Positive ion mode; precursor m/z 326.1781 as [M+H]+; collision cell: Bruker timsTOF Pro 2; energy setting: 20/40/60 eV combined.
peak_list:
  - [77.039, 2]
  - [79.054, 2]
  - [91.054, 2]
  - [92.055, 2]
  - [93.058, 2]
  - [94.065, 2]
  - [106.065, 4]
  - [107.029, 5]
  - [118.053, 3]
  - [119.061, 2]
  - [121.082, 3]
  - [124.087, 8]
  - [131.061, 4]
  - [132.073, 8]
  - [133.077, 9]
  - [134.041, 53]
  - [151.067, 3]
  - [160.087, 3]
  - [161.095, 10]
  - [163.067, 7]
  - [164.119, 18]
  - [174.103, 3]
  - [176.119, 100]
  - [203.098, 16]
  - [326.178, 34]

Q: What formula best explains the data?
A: C18H20FN5
Q: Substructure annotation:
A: tertiary amine; aniline nitrogen; nitrile; benzene ring; pyrrolidine; aryl fluoride
Q: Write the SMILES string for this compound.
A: CN(C)c1ccc(C2CCCN2Cc2cc(F)ccc2C#N)nn1
Q: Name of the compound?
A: 2-({2-[6-(dimethylamino)pyridazin-3-yl]pyrrolidin-1-yl}methyl)-4-fluorobenzonitrile
